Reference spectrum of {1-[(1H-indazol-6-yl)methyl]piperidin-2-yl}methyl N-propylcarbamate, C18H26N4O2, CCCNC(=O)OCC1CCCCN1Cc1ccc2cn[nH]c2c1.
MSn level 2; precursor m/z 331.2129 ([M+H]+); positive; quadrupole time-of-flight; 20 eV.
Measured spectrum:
98.0970 (11, C6H12N+), 131.0608 (22, C8H7N2+), 201.1602 (53, C10H21N2O2+), 228.1500 (100, C14H18N3+), 331.2134 (91, C18H27N4O2+)
